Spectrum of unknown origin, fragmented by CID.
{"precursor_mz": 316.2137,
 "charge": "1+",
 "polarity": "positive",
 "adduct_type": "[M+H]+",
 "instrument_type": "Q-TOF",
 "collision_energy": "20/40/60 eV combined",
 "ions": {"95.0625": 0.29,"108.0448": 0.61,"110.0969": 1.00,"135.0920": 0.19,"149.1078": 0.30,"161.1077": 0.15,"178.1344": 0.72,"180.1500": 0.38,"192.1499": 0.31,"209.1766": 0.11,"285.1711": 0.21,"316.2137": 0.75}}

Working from [M+H]+: M = 316.2137 - 1.0073 = 315.2064 Da.
Note: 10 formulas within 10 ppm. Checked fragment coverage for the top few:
C9H27ClFN9 +0.7 ppm, 55%
C17H25N5O +1.6 ppm, 93%
C14H26FN5O2 -2.0 ppm, 90%
C15H30N3O2P -3.6 ppm, 92%
C14H29N5OS -9.1 ppm, 85%
Looks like C17H25N5O is the answer: fragments fit, +1.6 ppm, RDBE 8.
Top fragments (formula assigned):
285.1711 C16H21N4O+, loss of methylamine (CH5N)
192.1499 C11H18N3+, loss of C6H8N2O
180.1500 C10H18N3+, loss of C7H8N2O
178.1344 C10H16N3+, loss of C7H10N2O
149.1078 C9H13N2+, loss of C8H13N3O
135.0920 C8H11N2+, loss of C9H15N3O
110.0969 C7H12N+, loss of C10H14N4O
108.0448 C6H6NO+, loss of C11H20N4
95.0625 C5H7N2+, loss of C12H19N3O
Suggested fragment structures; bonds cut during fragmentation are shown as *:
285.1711 *CCCC(CNC(=O)c1[nH]ccc1C)C(*)c1ccnn1C
192.1499 *CC1CCCN(C)C1c1ccnn1C
180.1500 *C1CCCN(C)C1c1ccnn1C
178.1344 *C1CCCN(C)C1c1ccnn1C
Output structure Cc1cc[nH]c1C(=O)NCC1CCCN(C)C1c1ccnn1C, formula C17H25N5O.
